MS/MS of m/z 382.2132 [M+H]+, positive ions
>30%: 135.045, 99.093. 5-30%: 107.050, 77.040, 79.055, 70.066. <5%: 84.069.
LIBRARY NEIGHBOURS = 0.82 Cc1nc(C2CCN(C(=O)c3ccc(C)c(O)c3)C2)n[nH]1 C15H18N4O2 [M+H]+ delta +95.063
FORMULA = C22H27N3O3
FRAGMENTS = 135.045 C8H7O2+; 107.050 C7H7O+; 99.093 C5H11N2+; 79.055 C6H7+; 77.040 C6H5+
GROUPS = amide; phenol; tertiary amine; benzene ring; piperazine
NAME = N-(2,3-dimethylphenyl)-2-[4-(2-hydroxy-4-methylbenzoyl)piperazin-1-yl]acetamide
SMILES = Cc1ccc(C(=O)N2CCN(CC(=O)Nc3cccc(C)c3C)CC2)c(O)c1
INSTRUMENT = Bruker timsTOF Pro 2
COLLISION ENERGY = 60 eV
CCS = 202.4
